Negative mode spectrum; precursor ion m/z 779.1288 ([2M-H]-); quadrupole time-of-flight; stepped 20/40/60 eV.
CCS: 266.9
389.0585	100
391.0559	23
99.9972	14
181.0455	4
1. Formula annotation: C16H15ClN6O2S
2. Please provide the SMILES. O=C(Nc1cnns1)N1CCCC(c2nc(-c3ccc(Cl)cc3)no2)C1
3. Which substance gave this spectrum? 3-[3-(4-chlorophenyl)-1,2,4-oxadiazol-5-yl]-N-(1,2,3-thiadiazol-5-yl)piperidine-1-carboxamide
